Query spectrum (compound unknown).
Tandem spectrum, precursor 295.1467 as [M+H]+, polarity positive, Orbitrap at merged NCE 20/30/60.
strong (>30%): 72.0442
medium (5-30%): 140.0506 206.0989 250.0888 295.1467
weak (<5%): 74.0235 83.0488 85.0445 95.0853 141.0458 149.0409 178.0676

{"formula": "C12H20F2N2O4", "groups": "ester; alcohol; urea; piperidine", "smiles": "CN(C)C(=O)N1CCC(O)(C(F)(F)C(=O)OCC)CC1"}
